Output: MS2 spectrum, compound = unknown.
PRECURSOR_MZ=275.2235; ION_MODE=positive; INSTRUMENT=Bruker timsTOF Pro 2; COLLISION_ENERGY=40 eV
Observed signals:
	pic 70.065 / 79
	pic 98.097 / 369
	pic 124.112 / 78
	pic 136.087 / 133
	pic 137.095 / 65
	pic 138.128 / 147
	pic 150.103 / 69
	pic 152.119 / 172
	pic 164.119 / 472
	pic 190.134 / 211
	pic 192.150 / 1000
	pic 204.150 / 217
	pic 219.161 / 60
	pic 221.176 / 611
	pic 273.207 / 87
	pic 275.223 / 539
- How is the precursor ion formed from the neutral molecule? [M+H]+
- Molecular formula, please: C16H26N4
- Predicted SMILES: C1CCc2nnc(C3CCCN(CC4CC4)C3)n2CC1
